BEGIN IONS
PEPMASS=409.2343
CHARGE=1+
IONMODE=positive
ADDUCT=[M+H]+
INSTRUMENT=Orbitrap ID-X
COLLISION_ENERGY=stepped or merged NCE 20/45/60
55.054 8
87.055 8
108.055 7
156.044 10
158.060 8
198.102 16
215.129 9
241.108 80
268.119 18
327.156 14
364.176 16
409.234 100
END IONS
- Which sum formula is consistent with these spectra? C22H28N6O2
- Peak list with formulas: 364.176 C20H22N5O2+; 327.156 C16H19N6O2+; 268.119 C14H14N5O+; 55.054 C4H7+
- Suggested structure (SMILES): Cc1cc2nn(CC(=O)N(C)C3CCCCC3)c(=O)n2c(Nc2ccccc2C)n1
